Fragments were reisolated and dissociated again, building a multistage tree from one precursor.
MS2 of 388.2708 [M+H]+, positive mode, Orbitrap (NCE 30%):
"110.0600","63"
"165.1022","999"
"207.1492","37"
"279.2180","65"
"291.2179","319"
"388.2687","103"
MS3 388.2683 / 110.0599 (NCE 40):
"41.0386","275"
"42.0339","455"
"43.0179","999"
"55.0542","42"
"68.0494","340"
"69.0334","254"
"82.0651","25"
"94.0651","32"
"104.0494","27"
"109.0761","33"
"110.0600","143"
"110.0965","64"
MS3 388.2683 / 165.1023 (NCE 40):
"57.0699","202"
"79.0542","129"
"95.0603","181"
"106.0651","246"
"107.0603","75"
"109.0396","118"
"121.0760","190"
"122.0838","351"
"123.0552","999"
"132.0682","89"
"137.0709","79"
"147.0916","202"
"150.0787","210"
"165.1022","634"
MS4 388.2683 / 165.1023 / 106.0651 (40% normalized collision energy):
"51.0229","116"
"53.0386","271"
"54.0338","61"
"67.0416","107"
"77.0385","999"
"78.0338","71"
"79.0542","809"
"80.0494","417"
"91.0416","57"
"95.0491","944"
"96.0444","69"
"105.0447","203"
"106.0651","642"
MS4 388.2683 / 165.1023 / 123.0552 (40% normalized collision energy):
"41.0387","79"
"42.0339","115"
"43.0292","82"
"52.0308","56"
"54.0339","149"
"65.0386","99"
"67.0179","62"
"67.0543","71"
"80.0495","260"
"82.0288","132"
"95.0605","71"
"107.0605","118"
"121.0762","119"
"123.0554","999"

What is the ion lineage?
C21H34N5O2+, minus C15H26N4O gives C6H8NO+
C21H34N5O2+, minus C12H21N3O gives C9H13N2O+, minus C2H5NO gives C7H8N+
C21H34N5O2+, minus C12H21N3O gives C9H13N2O+, minus C3H6 gives C6H7N2O+
- What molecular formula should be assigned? C21H33N5O2
- Proposed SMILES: Cc1nc(CN2CCC(CNC(=O)c3cn(C)nc3C(C)(C)C)CC2)oc1C
